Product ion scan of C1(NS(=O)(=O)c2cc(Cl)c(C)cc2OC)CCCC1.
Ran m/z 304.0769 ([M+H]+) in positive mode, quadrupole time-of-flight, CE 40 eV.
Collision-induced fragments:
- 89.039 | 15 C7H5+
- 90.046 | 3 C7H6+
- 91.055 | 37 C7H7+
- 107.047 | 19 C7H7O+
- 108.058 | 5
- 111.001 | 4
- 112.008 | 9
- 125.016 | 100 C7H6Cl+
- 127.031 | 11 C7H8Cl+
- 128.003 | 4
- 140.001 | 18 C7H5ClO+
- 140.004 | 9
- 171.020 | 4
- 171.023 | 4
- 173.019 | 6
- 218.986 | 3 C8H8ClO3S+
CCS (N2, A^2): 165.7
